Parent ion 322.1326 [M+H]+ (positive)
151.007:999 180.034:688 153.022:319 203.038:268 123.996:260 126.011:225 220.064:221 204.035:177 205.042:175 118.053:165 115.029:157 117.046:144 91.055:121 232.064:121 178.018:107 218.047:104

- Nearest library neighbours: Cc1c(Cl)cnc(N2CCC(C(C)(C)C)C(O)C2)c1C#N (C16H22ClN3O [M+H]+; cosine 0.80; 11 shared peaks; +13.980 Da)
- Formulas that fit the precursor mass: C7H22ClFN7O2P (+2.5 ppm), C16H20ClN3O2 (+2.9 ppm), C14H16FN5O3 (+5.0 ppm); 45 CHNOPSFCl formulas within 10 ppm
- Which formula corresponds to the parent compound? C16H20ClN3O2
- Precursor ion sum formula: C16H21ClN3O2+
- Main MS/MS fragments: 180.034 C8H7ClN3+; 153.022 C7H6ClN2+; 151.007 C7H4ClN2+
- Structure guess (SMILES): c1(C#N)c(N2CCCC2C2COCCC2O)ncc(Cl)c1C
- Give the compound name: 5-chloro-2-[2-(4-hydroxyoxan-3-yl)pyrrolidin-1-yl]-4-methylpyridine-3-carbonitrile
- Which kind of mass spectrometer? Bruker timsTOF Pro 2
- Energy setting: 60 eV
- Collision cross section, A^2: 172.8
